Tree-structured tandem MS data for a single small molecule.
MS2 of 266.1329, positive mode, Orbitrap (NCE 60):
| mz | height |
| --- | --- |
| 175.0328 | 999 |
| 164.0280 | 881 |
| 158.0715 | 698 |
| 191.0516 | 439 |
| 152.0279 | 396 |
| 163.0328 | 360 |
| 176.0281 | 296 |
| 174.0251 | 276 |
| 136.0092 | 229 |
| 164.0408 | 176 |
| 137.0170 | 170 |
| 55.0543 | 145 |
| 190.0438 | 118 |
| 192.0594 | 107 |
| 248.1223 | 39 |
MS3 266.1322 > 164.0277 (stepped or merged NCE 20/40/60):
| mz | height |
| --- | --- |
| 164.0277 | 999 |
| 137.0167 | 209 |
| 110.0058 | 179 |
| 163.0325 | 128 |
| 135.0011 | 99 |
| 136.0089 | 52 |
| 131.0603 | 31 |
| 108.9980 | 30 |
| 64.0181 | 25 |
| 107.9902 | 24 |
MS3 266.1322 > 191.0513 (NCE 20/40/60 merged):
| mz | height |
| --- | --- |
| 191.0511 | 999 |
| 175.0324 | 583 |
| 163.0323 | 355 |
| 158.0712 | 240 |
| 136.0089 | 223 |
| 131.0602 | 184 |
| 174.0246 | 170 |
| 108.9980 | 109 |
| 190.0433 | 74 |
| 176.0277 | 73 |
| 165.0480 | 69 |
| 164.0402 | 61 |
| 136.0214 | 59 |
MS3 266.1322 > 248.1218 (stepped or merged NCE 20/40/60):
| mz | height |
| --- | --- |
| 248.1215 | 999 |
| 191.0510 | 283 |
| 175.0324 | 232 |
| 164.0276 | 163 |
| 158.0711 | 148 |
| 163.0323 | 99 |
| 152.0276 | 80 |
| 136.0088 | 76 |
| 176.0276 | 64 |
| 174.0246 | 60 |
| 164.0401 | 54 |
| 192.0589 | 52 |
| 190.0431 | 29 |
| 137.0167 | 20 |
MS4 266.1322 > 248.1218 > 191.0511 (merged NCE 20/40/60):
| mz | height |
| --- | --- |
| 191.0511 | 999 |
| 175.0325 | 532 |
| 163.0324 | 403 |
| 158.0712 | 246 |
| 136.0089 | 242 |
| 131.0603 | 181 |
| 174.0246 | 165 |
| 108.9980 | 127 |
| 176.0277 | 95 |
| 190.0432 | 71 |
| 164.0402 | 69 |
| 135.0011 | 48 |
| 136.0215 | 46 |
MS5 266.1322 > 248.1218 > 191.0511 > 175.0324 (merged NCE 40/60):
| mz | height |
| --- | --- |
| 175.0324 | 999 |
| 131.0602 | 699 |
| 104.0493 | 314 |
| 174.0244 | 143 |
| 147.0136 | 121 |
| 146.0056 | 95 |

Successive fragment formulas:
C13H20N3OS+ -(C6H14O)-> C7H6N3S+
C13H20N3OS+ -(C4H11O)-> C9H9N3S+
C13H20N3OS+ -(H2O)-> C13H18N3S+ -(C4H9)-> C9H9N3S+ -(H2N)-> C9H7N2S+
1. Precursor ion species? [M+H]+
2. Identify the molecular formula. C13H19N3OS
3. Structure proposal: CC(C)(C)CC(O)CNc1ncnc2ccsc12
